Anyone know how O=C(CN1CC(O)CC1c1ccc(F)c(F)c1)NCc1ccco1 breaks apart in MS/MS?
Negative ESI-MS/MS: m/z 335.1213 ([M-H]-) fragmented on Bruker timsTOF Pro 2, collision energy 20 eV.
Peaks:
+ (0-5%): 97.0492 / 138.0682 / 171.0587 / 178.0435 / 196.0538 / 196.0604 / 238.0708 / 317.1118
++ (5-30%): 96.0466 / 138.0554
+++ (30-100%): 165.0664 / 335.1199
CCS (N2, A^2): 177.5
